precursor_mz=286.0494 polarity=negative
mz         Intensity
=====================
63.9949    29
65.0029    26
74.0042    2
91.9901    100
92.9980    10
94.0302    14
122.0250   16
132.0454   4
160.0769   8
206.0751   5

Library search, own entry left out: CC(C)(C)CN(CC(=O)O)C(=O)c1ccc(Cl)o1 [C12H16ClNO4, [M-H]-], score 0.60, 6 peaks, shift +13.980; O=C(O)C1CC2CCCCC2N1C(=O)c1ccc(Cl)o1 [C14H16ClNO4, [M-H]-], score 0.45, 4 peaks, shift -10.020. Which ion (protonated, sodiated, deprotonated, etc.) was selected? [M-H]-. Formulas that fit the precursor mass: C12H14ClNO5 (+2.2 ppm), C10H16ClF2NO2S (+2.9 ppm), C14H5N7O (+3.9 ppm); 45 CHNOPSFCl formulas within 10 ppm. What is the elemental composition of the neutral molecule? C12H14ClNO5. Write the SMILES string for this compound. O=C(O)CN(C(=O)c1ccc(Cl)o1)C1CCOCC1. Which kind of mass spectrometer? Bruker timsTOF Pro 2. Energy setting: 60 eV. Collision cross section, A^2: 166.1.
